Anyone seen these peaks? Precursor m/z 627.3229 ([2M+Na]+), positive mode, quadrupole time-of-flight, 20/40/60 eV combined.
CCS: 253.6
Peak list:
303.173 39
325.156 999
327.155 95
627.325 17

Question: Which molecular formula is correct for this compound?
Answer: C14H26N2O3S
Question: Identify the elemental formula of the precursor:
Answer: C28H52N4NaO6S2+
